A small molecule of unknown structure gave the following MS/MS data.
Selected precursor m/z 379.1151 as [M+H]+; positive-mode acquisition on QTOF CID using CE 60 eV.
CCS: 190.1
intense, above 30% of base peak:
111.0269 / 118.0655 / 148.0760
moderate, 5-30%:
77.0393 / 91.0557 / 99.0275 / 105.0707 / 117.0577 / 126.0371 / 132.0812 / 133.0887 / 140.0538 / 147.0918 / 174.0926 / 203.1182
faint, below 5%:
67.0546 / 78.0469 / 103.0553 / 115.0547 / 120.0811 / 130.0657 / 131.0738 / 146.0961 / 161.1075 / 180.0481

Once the [M+H]+ adduct is accounted for, M = 379.1151 - 1.0073 = 378.1078 Da.
151 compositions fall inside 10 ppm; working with C18H22N2O3S2 (+1.7 ppm; RDBE 9).
Subformula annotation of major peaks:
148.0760 C9H10NO+, loss of C9H13NO2S2
133.0887 C9H11N+, loss of C9H12NO3S2
132.0812 C9H10N+, loss of C9H13NO3S2
118.0655 C8H8N+, loss of C10H15NO3S2
117.0577 C8H7N+, loss of C10H16NO3S2
111.0269 C6H7S+, loss of C12H16N2O3S
77.0393 C6H5+, loss of C12H18N2O3S2; phenyl
Possible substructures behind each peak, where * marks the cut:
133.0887 *c1ccc2c(c1)CC(C)N2*
132.0812 *c1ccc2c(c1)CC(C)N2*
111.0269 *Cc1sccc1C
It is 1-acetyl-N,2-dimethyl-N-[(3-methylthiophen-2-yl)methyl]-2,3-dihydro-1H-indole-5-sulfonamide, C18H22N2O3S2; SMILES string CC(=O)N1c2ccc(S(=O)(=O)N(C)Cc3sccc3C)cc2CC1C.
